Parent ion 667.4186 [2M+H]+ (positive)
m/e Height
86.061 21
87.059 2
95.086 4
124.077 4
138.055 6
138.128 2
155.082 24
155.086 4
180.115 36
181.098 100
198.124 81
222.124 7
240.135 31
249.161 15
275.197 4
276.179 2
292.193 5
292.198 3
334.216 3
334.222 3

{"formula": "C18H27N3O3", "fragments": "240.135 C11H18N3O3+, 181.098 C9H13N2O2+, 180.115 C9H14N3O+, 155.082 C7H11N2O2+, 86.061 C4H8NO+", "smiles": "CC(=O)N1CCN(C(=O)c2cc(C(C)C)on2)CC12CCCCC2", "name": "1-{4-[5-(propan-2-yl)-1,2-oxazole-3-carbonyl]-1,4-diazaspiro[5.5]undecan-1-yl}ethan-1-one", "instrument": "Bruker timsTOF Pro 2", "collision_energy": "60 eV", "ccs": "277.3"}
